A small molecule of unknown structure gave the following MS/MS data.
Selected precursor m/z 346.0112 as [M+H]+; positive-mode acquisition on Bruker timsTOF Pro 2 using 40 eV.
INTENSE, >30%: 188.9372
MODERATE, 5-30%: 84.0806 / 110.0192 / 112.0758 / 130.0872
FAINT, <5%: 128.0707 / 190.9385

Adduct [M+H]+ -> M = 346.0112 - 1.0073 = 345.0039 Da
Elemental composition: C13H16BrNO3S, +1.4 ppm, RDBE 6.
Fragments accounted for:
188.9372 C6H6BrS+, loss of C7H11NO3
130.0872 C6H12NO2+, loss of C7H5BrOS
112.0758 C6H10NO+, loss of C7H7BrO2S
110.0192 C6H6S+, loss of C7H11BrNO3
84.0806 C5H10N+, loss of C8H7BrO3S; tetrahydropyridinium (piperidine type)
Fragment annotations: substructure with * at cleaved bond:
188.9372 *C(C)c1ccc(Br)s1
130.0872 *N1CCC(C(=O)O)CC1
110.0192 *c1ccc(C(*)C)s1
84.0806 *C1CCN(*)CC1
With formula C13H16BrNO3S, the structure that explains the spectrum is C1CN(C(=O)C(C)c2ccc(Br)s2)CCC1C(=O)O.
